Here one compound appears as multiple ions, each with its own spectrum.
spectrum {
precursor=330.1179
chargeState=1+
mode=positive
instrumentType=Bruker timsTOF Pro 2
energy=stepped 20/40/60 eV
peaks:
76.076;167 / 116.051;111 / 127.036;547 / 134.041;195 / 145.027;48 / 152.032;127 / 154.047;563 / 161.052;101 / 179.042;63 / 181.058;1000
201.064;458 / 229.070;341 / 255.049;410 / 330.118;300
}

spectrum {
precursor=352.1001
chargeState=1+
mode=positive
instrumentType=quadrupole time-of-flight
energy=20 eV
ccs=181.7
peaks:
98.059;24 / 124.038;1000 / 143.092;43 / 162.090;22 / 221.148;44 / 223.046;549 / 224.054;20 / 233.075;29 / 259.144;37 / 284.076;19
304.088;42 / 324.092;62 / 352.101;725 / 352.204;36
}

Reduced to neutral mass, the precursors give 329.1106 from 330.1179 as [M+H]+, 329.1109 from 352.1001 as [M+Na]+.
What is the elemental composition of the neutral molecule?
C13H14F3N5O2
Major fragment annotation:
from the [M+Na]+ precursor, 124.038 C4H7NNaO2+
Putative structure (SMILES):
FC(F)(F)c1ccccc1-n1cc(NC(=O)NC(C)CO)nn1
Any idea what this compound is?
3-(1-hydroxypropan-2-yl)-1-{1-[2-(trifluoromethyl)phenyl]-1H-1,2,3-triazol-4-yl}urea
